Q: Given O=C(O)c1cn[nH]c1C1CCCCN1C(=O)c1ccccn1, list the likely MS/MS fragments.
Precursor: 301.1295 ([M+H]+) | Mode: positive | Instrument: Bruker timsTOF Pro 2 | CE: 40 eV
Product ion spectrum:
283.119 ... 17
265.109 ... 10
255.088 ... 9
179.082 ... 23
161.072 ... 100
151.051 ... 21
143.062 ... 7
135.092 ... 19
135.056 ... 8
134.061 ... 11
133.077 ... 72
133.041 ... 7
125.036 ... 10
119.061 ... 13
116.051 ... 9
107.061 ... 8
106.066 ... 24
106.030 ... 23
80.051 ... 8
78.035 ... 69
